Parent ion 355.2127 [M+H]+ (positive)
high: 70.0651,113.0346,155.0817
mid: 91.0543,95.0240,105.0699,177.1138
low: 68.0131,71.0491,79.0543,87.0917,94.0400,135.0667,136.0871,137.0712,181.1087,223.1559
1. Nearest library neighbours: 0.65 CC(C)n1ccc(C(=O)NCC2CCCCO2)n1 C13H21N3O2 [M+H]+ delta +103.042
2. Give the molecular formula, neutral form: C20H26N4O2
3. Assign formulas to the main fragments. 223.1559 C11H19N4O+; 177.1138 C9H13N4+; 155.0817 C7H11N2O2+; 105.0699 C8H9+; 95.0240 C4H3N2O+; 91.0543 C7H7+; 70.0651 C4H8N+
4. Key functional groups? amide; benzene ring; pyrrolidine; imidazole
5. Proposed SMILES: CC(C)n1cnc(C(=O)NC2CCN(C(=O)CCc3ccccc3)C2)c1
6. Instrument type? Orbitrap ID-X
7. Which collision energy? 60% (normalized)
